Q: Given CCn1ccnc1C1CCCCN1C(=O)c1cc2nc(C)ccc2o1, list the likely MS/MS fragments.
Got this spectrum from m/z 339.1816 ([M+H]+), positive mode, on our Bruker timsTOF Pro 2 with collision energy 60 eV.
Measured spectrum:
(77.0392,9)
(81.0453,10) C4H5N2+
(104.0499,42) C7H6N+
(107.0607,12) C6H7N2+
(119.0609,9) C7H7N2+
(121.0765,16) C7H9N2+
(135.0921,14) C8H11N2+
(160.0397,100) C9H6NO2+
Ion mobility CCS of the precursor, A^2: 185.7
